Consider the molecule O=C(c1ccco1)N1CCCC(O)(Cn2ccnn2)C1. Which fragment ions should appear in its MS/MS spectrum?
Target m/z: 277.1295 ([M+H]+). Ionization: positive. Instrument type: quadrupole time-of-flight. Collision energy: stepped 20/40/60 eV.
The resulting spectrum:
95.0129=100 96.0809=5 162.0920=5 178.0870=9 190.0869=21 277.1293=7
CCS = 157.7
